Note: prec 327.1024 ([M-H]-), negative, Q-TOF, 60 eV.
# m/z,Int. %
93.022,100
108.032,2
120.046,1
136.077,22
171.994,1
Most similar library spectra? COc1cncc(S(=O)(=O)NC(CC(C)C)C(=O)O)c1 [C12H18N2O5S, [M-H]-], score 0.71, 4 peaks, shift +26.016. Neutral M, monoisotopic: 328.1093. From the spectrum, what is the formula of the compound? C14H20N2O5S. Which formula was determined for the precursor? C14H19N2O5S-. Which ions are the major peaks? 136.077 C8H10NO-. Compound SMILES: CC(C)Oc1cncc(S(=O)(=O)N2CCCC2(C)C(=O)O)c1.
